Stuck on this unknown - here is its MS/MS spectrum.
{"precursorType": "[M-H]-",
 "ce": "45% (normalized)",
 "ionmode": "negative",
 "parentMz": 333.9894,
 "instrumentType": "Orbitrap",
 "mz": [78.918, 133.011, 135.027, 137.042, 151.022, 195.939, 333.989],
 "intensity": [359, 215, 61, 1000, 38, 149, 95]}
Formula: C15H14BrNOS
Smiles: O=C(Nc1ccc(Br)cc1)c1cc2c(s1)CCCC2
Name: N-(4-bromophenyl)-4,5,6,7-tetrahydro-1-benzothiophene-2-carboxamide
